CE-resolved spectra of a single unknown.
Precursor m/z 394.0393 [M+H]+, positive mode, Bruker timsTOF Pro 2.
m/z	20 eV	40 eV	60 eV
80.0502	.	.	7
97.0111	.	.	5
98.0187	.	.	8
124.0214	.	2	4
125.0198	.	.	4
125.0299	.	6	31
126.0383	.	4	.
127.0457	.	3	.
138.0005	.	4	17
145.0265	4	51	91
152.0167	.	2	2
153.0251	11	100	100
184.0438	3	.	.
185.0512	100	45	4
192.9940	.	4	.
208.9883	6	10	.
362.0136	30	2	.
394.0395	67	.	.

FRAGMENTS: 362.0136 C14H11F3NO3S2+; 145.0265 C7H4F3+; 138.0005 C6H4NOS+; 125.0299 C6H7NS+
FORMULA: C15H14F3NO4S2
SMILES: COC(=O)c1c(NS(=O)(=O)c2ccccc2C(F)(F)F)sc(C)c1C
NAME: methyl 4,5-dimethyl-2-[2-(trifluoromethyl)benzenesulfonamido]thiophene-3-carboxylate
